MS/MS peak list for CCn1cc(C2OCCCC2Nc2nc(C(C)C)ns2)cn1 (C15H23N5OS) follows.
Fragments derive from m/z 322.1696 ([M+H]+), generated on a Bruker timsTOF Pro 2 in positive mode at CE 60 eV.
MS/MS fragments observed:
(80.0497 93) <C5H6N+>,
(81.0451 840) <C4H5N2+>,
(95.0606 164) <C5H7N2+>,
(96.0811 83),
(109.0766 1000) <C6H9N2+>,
(123.0562 98) <C6H7N2O+>,
(123.0921 331) <C7H11N2+>,
(151.0876 108) <C8H11N2O+>
